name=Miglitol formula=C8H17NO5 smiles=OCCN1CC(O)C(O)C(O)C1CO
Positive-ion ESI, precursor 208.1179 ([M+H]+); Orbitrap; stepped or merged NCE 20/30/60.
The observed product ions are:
45.033; 11 C2H5O+
56.049; 14 C3H6N+
74.060; 14 C3H8NO+
146.081; 47 C6H12NO3+
190.107; 44 C8H16NO4+
208.118; 100 C8H18NO5+
